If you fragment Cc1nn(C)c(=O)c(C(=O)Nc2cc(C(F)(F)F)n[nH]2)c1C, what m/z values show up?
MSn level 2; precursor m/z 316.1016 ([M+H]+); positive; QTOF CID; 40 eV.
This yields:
x 80.0500; i 7
x 92.0499; i 2
x 108.0450; i 19
x 136.0399; i 70
x 137.0715; i 16
x 165.0667; i 100
x 269.0652; i 2
x 270.0717; i 2
x 298.0923; i 3
